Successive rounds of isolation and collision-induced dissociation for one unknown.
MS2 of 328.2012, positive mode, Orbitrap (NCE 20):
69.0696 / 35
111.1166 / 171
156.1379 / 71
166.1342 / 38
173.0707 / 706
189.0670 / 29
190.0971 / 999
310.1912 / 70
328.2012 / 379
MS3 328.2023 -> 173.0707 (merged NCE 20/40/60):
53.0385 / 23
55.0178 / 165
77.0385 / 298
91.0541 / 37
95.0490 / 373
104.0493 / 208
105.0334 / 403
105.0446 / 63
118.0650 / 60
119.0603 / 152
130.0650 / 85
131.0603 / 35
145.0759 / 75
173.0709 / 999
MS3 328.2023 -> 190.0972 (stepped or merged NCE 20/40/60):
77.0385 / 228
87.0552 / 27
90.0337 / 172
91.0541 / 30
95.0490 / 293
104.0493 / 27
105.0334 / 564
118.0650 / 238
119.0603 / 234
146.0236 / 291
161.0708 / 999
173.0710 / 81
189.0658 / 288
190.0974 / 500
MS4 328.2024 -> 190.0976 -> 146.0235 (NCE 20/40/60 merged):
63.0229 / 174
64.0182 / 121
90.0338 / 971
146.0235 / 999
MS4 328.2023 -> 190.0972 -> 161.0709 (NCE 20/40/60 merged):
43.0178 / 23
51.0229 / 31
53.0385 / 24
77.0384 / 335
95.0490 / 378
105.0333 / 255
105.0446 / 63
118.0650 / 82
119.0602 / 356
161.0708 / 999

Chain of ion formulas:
C19H26N3O2+ -(C9H17NO)-> C10H9N2O+
C19H26N3O2+ -(C9H14O)-> C10H12N3O+ -(CH3N)-> C9H9N2O+
ADDUCT: [M+H]+
FORMULA: C19H25N3O2
SMILES: CC1(C)CCC(C(=O)NCCc2nnc(-c3ccccc3)o2)CC1
